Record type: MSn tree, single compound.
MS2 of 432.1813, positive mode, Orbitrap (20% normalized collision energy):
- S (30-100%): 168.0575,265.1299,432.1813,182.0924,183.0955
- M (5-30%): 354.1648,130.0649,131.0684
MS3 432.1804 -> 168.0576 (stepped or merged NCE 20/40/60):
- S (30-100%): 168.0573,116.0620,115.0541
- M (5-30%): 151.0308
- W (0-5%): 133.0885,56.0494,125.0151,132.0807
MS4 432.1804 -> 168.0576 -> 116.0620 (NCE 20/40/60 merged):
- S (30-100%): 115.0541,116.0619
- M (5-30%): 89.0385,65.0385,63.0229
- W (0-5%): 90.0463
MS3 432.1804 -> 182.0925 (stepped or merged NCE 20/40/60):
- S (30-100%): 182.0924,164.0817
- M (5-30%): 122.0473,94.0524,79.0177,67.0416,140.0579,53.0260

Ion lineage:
C21H27ClN5O3+ -(C12H16N4O3)-> C9H11ClN+ -(ClH3N)-> C9H8+
C21H27ClN5O3+ -(C13H15ClN2O)-> C8H12N3O2+
Q: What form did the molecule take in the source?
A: [M+H-H2O]+
Q: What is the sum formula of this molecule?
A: C21H28ClN5O4
Q: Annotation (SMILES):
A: CC1CN(C(=O)Cn2cc(NC(=O)NCC(C)(O)c3cccc(Cl)c3)cn2)CC(C)O1
